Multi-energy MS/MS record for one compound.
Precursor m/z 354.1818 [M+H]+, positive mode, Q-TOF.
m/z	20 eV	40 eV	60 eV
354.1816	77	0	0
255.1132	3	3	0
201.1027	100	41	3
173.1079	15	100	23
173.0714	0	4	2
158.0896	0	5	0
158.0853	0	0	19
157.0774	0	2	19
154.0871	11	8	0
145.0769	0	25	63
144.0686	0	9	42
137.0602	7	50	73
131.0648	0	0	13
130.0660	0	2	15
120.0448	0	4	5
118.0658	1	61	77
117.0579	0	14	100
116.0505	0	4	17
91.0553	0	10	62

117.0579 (C8H7N+) becomes the base peak at high energy, while 201.1027 (C12H13N2O+) holds that role at low energy.
1. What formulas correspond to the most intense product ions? 201.1027 C12H13N2O+, 173.1079 C11H13N2+, 158.0853 C10H10N2+, 157.0774 C10H9N2+, 154.0871 C8H12NO2+, 145.0769 C9H9N2+, 144.0686 C9H8N2+, 137.0602 C8H9O2+
2. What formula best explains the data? C20H23N3O3
3. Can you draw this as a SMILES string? CCc1oc(C(=O)NC2CC(=O)N(C3CC3)C2c2cccnc2)cc1C
